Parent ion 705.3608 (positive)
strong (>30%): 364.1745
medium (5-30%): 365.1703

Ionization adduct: [2M+Na]+
State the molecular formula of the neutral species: C18H23N5O2
Instrument: Bruker timsTOF Pro 2
Which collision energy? 20 eV
CCS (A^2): 278.2
